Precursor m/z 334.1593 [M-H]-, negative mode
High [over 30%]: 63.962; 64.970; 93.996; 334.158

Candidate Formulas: C17H25N3O2S (-0.5 ppm), C15H27FNO4P (+1.2 ppm), C17H22F5N (-2.0 ppm); 16 CHNOPSFCl formulas within 5 ppm
Formula: C17H25N3O2S
Fragments: 93.996 CH4NO2S-; 64.970 HO2S-; 63.962 O2S-
Smiles: CNS(=O)(=O)CCc1ccc2[nH]cc(C3CCN(C)CC3)c2c1
Name: naratriptan
Instrument: Orbitrap ID-X, MSn scans merged into one pseudo-MS2
Collision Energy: NCE 20/40/45/60 merged
